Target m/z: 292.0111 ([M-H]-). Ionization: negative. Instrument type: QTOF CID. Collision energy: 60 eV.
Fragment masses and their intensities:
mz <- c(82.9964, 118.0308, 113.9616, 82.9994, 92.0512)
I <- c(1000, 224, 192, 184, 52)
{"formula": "C13H11NO3S2", "groups": "carboxylic acid; amide; thioether; benzene ring; thiophene", "smiles": "S(C)c1ccsc1C(=O)Nc1ccc(C(=O)O)cc1"}
